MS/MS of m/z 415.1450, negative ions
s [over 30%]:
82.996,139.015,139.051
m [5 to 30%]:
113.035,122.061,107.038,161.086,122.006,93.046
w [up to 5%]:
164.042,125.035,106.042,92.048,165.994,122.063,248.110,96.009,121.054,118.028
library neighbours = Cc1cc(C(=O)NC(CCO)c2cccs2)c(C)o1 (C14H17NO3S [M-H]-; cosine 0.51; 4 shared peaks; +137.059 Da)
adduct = [M-H]-
neutral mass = 416.1518
formula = C20H24N4O4S
fragments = 139.051 C6H7N2O2-; 139.015 C5H3N2O3-; 82.996 C4H3S-
smiles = COc1cccc(N2CCN(C(=O)CNC(=O)CNC(=O)c3cccs3)CC2)c1
instrument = Bruker timsTOF Pro 2
collision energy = 60 eV
ccs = 192.4
